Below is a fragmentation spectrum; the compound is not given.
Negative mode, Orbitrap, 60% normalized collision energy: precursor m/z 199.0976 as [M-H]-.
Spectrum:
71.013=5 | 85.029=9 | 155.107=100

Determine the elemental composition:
C10H16O4
SMILES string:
C1(C)(C)C(C(=O)O)CCC1(C)C(=O)O
